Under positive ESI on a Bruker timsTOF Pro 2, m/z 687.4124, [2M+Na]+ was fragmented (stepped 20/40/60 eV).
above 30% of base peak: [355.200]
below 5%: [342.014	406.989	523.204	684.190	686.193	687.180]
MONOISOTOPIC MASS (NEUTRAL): 332.2100. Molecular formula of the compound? C19H28N2O3. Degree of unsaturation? 7.
